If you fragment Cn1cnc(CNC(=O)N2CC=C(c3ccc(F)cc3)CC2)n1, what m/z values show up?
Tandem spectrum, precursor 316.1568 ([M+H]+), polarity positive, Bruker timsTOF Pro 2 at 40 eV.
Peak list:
TALL [> 30 %]:
96.0557	146.0530	147.0603	161.0769
MEDIUM [5–30 %]:
133.0457	139.0619	159.0617	175.0559
Collision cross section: 179.5
